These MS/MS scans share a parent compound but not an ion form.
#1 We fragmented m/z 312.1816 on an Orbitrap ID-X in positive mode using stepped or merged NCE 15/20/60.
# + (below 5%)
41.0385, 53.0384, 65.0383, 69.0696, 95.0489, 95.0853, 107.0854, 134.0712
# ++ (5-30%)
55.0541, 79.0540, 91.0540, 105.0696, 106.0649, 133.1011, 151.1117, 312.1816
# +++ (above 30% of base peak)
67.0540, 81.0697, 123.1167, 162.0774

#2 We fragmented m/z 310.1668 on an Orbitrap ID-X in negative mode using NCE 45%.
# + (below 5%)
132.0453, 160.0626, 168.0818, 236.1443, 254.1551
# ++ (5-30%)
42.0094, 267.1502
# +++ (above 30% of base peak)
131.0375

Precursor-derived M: 311.1743 from 312.1816 as [M+H]+; 311.1741 from 310.1668 as [M-H]-.
1. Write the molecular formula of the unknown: C17H21N5O
2. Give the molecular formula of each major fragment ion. from the [M+H]+ precursor, 162.0774 C7H8N5+, 123.1167 C9H15+, 81.0697 C6H9+, 79.0540 C6H7+, 67.0540 C5H7+
3. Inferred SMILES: O=C(Nc1ccccc1-c1nn[nH]n1)C1CCC(C2CC2)CC1
